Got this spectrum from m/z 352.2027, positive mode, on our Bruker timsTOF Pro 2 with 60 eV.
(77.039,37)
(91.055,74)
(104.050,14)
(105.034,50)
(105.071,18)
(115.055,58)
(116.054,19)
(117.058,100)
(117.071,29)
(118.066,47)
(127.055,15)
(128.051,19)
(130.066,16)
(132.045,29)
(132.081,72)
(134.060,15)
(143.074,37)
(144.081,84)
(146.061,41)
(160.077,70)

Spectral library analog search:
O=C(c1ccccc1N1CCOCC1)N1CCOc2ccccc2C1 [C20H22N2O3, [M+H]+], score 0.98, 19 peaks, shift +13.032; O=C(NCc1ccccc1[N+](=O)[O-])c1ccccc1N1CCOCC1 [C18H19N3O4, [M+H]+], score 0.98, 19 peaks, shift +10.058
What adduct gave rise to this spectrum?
[M+H]+
So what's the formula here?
C21H25N3O2
Connectivity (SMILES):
O=C(c1ccccc1N1CCOCC1)N1CCN(c2ccccc2)CC1
Title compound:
4-[2-(4-phenylpiperazine-1-carbonyl)phenyl]morpholine
